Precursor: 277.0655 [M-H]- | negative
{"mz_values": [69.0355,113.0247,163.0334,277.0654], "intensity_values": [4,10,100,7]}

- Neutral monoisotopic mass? 278.0725
- Which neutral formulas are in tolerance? C13H14N2O3S (+0.9 ppm), C21H10O (-1.4 ppm), C11H16FO5P (+3.0 ppm), C14H15O4P (+7.1 ppm); 42 CHNOPSFCl formulas within 10 ppm
- Give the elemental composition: C13H14N2O3S
- Peak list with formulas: 163.0334 C8H7N2S-; 113.0247 C5H5O3-; 69.0355 C4H5O-
- Annotated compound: 4-[(6-methyl-1,3-benzothiazol-2-yl)carbamoyl]butanoic acid
- Structure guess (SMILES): Cc1ccc2nc(NC(=O)CCCC(=O)O)sc2c1
- Which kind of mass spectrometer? Bruker timsTOF Pro 2
- CE: 20 eV
- CCS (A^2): 164.9
